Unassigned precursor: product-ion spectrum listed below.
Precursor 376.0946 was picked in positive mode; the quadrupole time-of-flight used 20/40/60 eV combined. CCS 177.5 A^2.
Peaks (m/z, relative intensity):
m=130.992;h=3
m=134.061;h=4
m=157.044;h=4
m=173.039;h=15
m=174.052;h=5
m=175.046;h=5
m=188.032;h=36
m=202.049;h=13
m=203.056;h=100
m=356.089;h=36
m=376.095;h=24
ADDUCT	[M+H]+
NEUTRAL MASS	375.0864
FRAGMENTS	356.089 C15H16F2N3O3S+; 188.032 C8H5F3NO+; 174.052 C8H7F3N+
NEUTRAL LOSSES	FH (hydrogen fluoride) to 356.089
FORMULA	C15H16F3N3O3S
GROUPS	aniline nitrogen, sulfonamide, benzene ring, imidazole, trifluoromethyl
SMILES	CC(C)n1cnc(S(=O)(=O)N2CCOc3ccc(C(F)(F)F)cc32)c1
